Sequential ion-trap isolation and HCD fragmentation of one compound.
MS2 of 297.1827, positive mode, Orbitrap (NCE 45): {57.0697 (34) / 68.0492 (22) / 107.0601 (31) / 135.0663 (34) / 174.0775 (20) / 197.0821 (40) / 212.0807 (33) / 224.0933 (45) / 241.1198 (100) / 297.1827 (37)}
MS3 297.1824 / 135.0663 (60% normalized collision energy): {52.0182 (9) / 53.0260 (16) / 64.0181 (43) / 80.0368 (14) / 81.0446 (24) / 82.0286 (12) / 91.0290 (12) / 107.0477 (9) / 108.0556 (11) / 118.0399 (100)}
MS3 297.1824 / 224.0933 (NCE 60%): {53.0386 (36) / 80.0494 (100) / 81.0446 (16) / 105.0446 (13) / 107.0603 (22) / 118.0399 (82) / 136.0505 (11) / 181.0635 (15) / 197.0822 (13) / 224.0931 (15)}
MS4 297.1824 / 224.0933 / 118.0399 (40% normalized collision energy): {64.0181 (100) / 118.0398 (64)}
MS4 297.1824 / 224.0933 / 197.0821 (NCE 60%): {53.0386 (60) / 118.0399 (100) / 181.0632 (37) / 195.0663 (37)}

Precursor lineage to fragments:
C16H21N6+, minus C10H14N2 gives C6H7N4+
C16H21N6+, minus C4H11N gives C12H10N5+, minus C6H6N2 gives C6H4N3+
C16H21N6+, minus C4H11N gives C12H10N5+, minus CHN gives C11H9N4+
ADDUCT	[M+H]+
FORMULA	C16H20N6
SMILES	CC(C)Cn1ncc(Nc2ncnc3[nH]ccc23)c1C1CC1
